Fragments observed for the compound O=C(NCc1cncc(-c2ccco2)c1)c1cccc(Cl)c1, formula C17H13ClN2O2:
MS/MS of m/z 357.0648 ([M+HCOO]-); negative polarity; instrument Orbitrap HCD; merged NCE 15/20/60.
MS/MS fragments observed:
abundant, above 30% of base peak: m/z 311.059
less abundant, 5-30%: m/z 44.998	144.045
